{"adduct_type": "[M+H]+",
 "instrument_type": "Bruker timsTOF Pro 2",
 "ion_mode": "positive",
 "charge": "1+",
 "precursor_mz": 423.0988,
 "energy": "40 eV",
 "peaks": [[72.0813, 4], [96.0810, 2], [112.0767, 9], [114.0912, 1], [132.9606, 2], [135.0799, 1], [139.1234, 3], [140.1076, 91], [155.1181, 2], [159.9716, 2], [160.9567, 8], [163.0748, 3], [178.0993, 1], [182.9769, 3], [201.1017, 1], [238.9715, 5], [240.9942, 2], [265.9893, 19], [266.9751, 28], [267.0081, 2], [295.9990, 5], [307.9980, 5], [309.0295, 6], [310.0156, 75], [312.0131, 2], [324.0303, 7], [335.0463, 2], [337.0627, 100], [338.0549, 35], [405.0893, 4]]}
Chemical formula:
C19H20Cl2N4O3
Proposed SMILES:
CCN1CCN(C(=O)c2ccc(Oc3cccc(Cl)c3Cl)nn2)C(C)(C)C1=O
